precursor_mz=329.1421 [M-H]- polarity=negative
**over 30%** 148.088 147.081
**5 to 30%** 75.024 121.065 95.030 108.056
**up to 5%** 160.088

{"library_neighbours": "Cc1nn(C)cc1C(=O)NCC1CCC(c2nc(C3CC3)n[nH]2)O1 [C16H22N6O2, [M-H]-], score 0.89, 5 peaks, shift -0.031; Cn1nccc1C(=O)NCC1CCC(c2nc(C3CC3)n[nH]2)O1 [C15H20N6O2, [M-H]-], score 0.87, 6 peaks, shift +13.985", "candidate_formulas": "C17H19FN4O2 (+0.5 ppm), C17H27FOS2 (+1.9 ppm), C11H24ClFN4O4 (+7.2 ppm), C12H25F2N2O4P (-7.9 ppm), C13H15FN10 (+8.7 ppm); 48 CHNOPSFCl formulas within 10 ppm", "formula": "C17H19FN4O2", "rdbe": "10", "name": "N-{[(2R,5S)-5-(3-cyclopropyl-1H-1,2,4-triazol-5-yl)oxolan-2-yl]methyl}-2-fluorobenzamide", "smiles": "O=C(NCC1CCC(c2nc(C3CC3)n[nH]2)O1)c1ccccc1F", "instrument": "Bruker timsTOF Pro 2", "collision_energy": "60 eV", "ccs": "189.4"}
